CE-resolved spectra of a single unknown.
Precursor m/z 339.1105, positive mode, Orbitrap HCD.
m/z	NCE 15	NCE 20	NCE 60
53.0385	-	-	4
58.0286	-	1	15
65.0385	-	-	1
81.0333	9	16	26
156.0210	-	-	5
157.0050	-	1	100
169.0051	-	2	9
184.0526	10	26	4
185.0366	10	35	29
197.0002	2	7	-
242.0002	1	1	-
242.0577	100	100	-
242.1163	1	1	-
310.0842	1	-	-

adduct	[M+H]+
fragments	242.0577 C11H13ClNO3+; 185.0366 C9H10ClO2+; 184.0526 C9H11ClNO+; 81.0333 C5H5O+; 58.0286 C2H4NO+
formula	C16H19ClN2O4
smiles	CCOc1cc(CNCc2ccco2)cc(Cl)c1OCC(N)=O
